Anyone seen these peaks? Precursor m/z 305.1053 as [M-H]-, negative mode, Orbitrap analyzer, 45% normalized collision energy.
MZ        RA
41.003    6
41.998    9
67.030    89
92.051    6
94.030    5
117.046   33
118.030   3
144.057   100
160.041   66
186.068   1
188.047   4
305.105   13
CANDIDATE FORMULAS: C12H17F3N4S (-0.1 ppm), C8H16FN8O2P (+2.6 ppm), C17H14N4O2 (+2.9 ppm), C8H21Cl2FN6O (-4.0 ppm); 24 CHNOPSFCl formulas within 5 ppm
FORMULA: C17H14N4O2
FRAGMENTS: 160.041 C9H6NO2-; 144.057 C8H6N3-; 67.030 C3H3N2-
SMILES: CC(=O)c1cccc(NC(=O)c2ccc(-n3cccn3)nc2)c1
